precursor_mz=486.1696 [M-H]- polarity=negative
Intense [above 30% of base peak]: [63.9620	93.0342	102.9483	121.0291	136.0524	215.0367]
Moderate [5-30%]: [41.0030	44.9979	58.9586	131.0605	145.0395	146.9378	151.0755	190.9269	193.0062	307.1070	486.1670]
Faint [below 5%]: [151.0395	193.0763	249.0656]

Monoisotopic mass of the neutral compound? 487.1777. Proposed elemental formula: C24H29N3O6S. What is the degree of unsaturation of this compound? 12. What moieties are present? amide, sulfone, methoxy, benzene ring, morpholine, imidazole. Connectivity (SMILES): COc1cc(CS(=O)(=O)c2nc3ccccc3n2CC(=O)N2CC(C)OC(C)C2)cc(OC)c1. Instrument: Orbitrap ID-X, MSn scans merged into one pseudo-MS2. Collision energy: NCE 20/30/40/60 merged.
